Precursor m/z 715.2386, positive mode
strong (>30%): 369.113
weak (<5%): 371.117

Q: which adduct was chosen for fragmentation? [2M+Na]+. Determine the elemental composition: C17H16F2N4O2. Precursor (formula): C34H32F4N8NaO4+. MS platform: Bruker timsTOF Pro 2. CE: 60 eV. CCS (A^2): 245.5.
